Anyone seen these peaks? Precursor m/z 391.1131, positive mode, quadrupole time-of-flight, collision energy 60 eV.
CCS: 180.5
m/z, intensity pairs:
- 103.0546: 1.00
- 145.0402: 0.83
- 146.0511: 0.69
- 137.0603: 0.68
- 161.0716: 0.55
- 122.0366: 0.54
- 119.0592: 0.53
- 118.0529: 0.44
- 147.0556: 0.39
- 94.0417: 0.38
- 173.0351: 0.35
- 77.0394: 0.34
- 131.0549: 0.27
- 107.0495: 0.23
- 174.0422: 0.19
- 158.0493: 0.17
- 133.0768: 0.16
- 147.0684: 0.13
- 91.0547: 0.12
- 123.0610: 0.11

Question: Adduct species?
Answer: [M+H]+
Question: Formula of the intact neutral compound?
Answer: C19H19FN2O4S
Question: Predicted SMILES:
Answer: COc1cc(Cc2noc(C(F)Cc3ccccc3)n2)ccc1S(C)(=O)=O
